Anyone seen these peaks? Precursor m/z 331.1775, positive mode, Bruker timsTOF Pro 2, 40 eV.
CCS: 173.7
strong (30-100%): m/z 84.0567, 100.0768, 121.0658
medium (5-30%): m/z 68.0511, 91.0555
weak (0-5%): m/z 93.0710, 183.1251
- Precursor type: [M+H-H2O]+
- Which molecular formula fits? C17H24N4O4
- Structure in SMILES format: N1(C(=O)Nc2cccnc2OCC)CCN(C(=O)C2CCCO2)CC1
